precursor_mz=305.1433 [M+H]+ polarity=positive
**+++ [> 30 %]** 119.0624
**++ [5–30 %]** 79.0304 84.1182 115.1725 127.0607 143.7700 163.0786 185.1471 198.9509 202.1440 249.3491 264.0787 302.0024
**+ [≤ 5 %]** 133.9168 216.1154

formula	C15H20N4OS
groups	urea; pyridine; thiazole
smiles	n1cc(C)sc1C(C)NC(=O)Nc1c(C)cc(C)nc1C
instrument	Bruker timsTOF Pro 2
collision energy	60 eV
ccs	255.9
